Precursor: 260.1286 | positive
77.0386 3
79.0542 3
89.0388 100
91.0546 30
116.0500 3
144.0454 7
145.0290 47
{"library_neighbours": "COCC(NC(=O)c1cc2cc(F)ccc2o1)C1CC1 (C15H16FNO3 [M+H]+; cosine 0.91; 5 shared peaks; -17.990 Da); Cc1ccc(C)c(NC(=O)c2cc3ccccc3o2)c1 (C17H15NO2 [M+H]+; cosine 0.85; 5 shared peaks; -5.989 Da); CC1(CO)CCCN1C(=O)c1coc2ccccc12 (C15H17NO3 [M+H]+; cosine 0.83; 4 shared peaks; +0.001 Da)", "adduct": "[M+H]+", "formula": "C15H17NO3", "precursor_ion": "C15H18NO3+", "diagnostic_ions": "77.0386 = phenyl", "smiles": "c12ccccc1cc(C(=O)NC1(C)CCCOC1)o2", "name": "N-(3-methyloxan-3-yl)-1-benzofuran-2-carboxamide", "instrument": "Bruker timsTOF Pro 2", "collision_energy": "60 eV", "ccs": "159.1"}
